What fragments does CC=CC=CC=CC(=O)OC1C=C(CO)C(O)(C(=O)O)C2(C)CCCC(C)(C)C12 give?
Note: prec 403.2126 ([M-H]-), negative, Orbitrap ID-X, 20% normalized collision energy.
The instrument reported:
    137.061 = 59%
    203.144 = 6%
    205.123 = 3%
    207.139 = 18%
    221.154 = 20%
    247.133 = 3%
    265.143 = 100%
    403.211 = 35%
